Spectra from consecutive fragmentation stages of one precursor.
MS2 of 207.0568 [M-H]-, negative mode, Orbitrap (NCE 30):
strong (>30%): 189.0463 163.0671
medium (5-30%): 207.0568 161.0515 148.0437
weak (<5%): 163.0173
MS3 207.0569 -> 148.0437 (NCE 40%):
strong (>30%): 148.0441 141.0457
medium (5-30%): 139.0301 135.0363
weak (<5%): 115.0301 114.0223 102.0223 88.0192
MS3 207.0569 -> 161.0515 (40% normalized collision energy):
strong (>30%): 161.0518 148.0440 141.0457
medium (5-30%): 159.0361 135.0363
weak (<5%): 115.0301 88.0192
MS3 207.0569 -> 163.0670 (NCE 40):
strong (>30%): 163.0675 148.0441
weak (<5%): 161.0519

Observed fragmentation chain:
C10H8FN2O2- -(C2H3O2)-> C8H5FN2-
C10H8FN2O2- -(CH2O2)-> C9H6FN2-
C10H8FN2O2- -(CO2)-> C9H8FN2-
Formula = C10H9FN2O2
Smiles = C(Cc1nc2c(F)cccc2[nH]1)C(=O)O
